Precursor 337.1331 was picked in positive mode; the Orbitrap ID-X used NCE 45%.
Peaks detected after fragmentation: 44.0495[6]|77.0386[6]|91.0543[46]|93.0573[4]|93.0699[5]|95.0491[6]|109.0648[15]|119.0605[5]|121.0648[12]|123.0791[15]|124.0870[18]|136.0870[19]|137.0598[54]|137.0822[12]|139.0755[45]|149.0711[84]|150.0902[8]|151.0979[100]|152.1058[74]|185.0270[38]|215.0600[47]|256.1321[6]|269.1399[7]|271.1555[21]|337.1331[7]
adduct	[M+H]+
neutral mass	336.1256
precursor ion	C15H21N4O3S+
fragments	215.0600 C7H11N4O2S+; 185.0270 C8H9O3S+; 152.1058 C7H12N4+; 151.0979 C7H11N4+; 136.0870 C7H10N3+; 124.0870 C6H10N3+; 109.0648 C7H9O+; 91.0543 C7H7+
formula	C15H20N4O3S
groups	methoxy, sulfonamide, benzene ring, pyrimidine
smiles	O=S(=O)(NCc1nccc(N(C)C)n1)c1ccc(OC)c(C)c1
